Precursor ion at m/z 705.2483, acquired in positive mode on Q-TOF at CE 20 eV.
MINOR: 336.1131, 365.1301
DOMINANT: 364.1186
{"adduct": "[2M+Na]+", "formula": "C17H16FN5O2"}
